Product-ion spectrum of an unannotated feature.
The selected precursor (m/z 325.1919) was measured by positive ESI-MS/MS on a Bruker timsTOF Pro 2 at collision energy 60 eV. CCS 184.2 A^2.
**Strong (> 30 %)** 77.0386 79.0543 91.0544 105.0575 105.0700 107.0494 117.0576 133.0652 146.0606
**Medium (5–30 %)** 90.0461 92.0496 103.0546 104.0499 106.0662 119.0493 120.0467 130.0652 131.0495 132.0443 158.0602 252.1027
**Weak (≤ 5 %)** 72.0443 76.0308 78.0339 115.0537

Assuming [M+H]+, what neutral mass results? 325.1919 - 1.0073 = 324.1846 Da.
There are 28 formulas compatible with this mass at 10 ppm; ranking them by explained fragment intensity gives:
C17H25FN2O3 -0.9 ppm, 97%
C20H24N2O2 +2.6 ppm, 97%
C13H21FN8O +7.4 ppm, 97%
C15H25ClN6 +5.2 ppm, 96%
C17H28N2O2S -7.8 ppm, 93%
Rather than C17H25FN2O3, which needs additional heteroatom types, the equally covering C20H24N2O2 is selected (+2.6 ppm, RDBE 10).
Explained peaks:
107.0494 C7H7O+, loss of C13H18N2O
105.0700 C8H9+, loss of C12H16N2O2
105.0575 C7H7N+, loss of C13H18NO2
91.0544 C7H7+, loss of C13H18N2O2; benzyl/tropylium
77.0386 C6H5+, loss of C14H20N2O2; phenyl
Product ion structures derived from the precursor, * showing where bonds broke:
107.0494 *Cc1ccccc1O*
105.0575 *CNc1ccc(*)cc1
91.0544 *Cc1ccccc1*
What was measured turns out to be c12ccccc1OC(CNc1ccc(C(=O)N(CC)CC)cc1)C2, i.e. C20H24N2O2.
